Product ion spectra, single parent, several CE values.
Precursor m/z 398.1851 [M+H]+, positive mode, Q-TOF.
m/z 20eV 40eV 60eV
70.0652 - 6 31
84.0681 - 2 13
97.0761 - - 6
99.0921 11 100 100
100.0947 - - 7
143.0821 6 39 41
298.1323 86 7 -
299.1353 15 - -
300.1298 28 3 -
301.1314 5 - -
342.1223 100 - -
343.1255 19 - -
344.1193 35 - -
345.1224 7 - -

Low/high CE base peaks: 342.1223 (C15H21ClN3O4+) / 99.0921 (C5H11N2+).
Question: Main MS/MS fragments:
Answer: 342.1223 C15H21ClN3O4+; 298.1323 C14H21ClN3O2+; 143.0821 C6H11N2O2+; 99.0921 C5H11N2+; 84.0681 C4H8N2+; 70.0652 C4H8N+
Question: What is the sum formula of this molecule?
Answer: C19H28ClN3O4
Question: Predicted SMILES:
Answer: CC(C)(C)OC(=O)N1CCN(CC(=O)NCCOc2ccc(Cl)cc2)CC1
